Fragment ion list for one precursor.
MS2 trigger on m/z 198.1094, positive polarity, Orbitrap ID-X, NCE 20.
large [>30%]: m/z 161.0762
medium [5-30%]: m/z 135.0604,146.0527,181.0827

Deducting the [M+H]+ adduct from the precursor gives 198.1094 - 1.0073 = 197.1021 Da.
Neutral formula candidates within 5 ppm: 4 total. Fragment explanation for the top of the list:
C6H11N7O -2.0 ppm, 19%
C11H13F2N +2.6 ppm, 24%
C5H15N3O5 +4.8 ppm, 19%
C11H13F2N (+2.6 ppm, RDBE 5) gives the best fit to the product ions.
Annotated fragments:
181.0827 C11H11F2+, loss of ammonia (H3N)
161.0762 C11H10F+, loss of FH4N
146.0527 C10H7F+, loss of CH7FN
Result: Mofegiline | C11H13F2N | NCC(=CF)CCc1ccc(F)cc1
